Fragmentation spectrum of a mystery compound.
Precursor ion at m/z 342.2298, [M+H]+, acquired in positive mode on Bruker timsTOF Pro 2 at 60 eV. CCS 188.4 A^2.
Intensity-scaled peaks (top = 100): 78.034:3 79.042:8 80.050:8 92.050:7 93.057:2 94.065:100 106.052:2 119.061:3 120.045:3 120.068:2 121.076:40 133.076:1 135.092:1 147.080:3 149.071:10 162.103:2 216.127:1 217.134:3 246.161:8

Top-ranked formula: C19H27N5O
Deduced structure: Cc1cc(C)n(CC2CCCCN2C(=O)c2ccnc(N(C)C)c2)n1
